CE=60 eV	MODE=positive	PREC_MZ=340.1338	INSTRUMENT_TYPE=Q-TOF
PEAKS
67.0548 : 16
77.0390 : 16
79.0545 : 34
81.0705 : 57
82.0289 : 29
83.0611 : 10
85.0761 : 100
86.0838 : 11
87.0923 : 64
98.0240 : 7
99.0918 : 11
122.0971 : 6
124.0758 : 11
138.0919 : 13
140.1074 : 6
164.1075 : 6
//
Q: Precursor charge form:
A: [M+H]+
Q: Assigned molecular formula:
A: C15H21N3O4S
Q: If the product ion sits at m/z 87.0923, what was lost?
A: C11H11NO4S
Q: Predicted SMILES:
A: O=C(CC1C=CCC1)N1CCN(S(=O)(=O)Cc2ccon2)CC1
